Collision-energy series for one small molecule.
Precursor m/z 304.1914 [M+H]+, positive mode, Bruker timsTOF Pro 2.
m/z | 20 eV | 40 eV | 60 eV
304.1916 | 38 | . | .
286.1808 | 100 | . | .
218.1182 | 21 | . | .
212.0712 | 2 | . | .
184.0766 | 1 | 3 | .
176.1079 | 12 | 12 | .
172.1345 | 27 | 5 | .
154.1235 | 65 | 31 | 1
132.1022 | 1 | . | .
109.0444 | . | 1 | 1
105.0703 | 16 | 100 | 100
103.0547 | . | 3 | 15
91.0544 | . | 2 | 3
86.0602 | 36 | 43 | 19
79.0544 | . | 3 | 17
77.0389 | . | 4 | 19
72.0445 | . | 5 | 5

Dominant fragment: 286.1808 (C18H24NO2+) at low energy, 105.0703 (C8H9+) at high energy.
What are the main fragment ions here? 286.1808 C18H24NO2+; 218.1182 C13H16NO2+; 176.1079 C11H14NO+; 172.1345 C9H18NO2+; 154.1235 C9H16NO+; 105.0703 C8H9+; 103.0547 C8H7+; 86.0602 C4H8NO+. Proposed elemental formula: C18H25NO3. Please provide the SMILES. Cc1ccccc1CC(=O)N1CCOCC1C1CCCC1O.
